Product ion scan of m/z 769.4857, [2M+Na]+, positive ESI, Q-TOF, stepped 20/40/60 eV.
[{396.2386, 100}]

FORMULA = C20H31N5O2
